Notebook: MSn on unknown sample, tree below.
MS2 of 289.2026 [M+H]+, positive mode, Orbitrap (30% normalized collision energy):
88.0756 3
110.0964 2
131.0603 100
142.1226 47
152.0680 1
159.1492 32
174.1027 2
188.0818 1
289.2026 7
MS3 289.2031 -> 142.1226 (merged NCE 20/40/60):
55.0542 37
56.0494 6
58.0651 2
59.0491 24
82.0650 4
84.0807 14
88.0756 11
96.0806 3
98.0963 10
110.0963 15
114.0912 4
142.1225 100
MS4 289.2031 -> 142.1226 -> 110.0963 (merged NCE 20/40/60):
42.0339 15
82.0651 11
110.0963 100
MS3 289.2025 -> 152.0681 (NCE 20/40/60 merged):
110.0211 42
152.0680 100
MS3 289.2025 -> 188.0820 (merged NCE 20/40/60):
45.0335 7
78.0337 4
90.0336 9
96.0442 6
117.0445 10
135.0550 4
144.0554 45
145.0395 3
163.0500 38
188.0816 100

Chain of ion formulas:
C16H25N4O+ -(C8H9N3)-> C8H16NO+ -(CH4O)-> C7H12N+
{"formula": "C16H24N4O", "smiles": "COCCN1CCC(NCc2ccc3nc[nH]c3c2)CC1"}
